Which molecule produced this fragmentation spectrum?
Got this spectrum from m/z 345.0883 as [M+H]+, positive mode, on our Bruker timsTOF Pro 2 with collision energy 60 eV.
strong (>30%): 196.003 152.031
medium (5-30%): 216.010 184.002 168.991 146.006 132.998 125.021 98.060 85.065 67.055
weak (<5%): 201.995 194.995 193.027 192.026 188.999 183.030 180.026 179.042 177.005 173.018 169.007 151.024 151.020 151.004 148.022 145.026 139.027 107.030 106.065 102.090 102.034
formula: C15H15F3N2O2S
smiles: N#Cc1ccc(SCC(=O)NC2CCOCC2)cc1C(F)(F)F
